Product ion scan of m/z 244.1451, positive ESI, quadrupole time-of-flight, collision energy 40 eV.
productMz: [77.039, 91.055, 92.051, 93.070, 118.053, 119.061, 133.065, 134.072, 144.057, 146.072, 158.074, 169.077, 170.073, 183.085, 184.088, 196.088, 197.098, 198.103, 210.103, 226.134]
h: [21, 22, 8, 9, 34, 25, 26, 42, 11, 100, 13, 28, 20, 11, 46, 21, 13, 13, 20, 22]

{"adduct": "[M+H]+", "fragments": "226.134 C14H16N3+; 184.088 C11H10N3+; 169.077 C11H9N2+; 146.072 C8H8N3+; 134.072 C7H8N3+; 119.061 C7H7N2+; 118.053 C7H6N2+; 91.055 C7H7+", "neutral_losses": "H2O (water) to 226.134", "formula": "C14H17N3O", "groups": "alcohol; aniline nitrogen; benzene ring; pyrrolidine; imidazole", "smiles": "OC1(C2CC2)CCN(c2nc3ccccc3[nH]2)C1"}
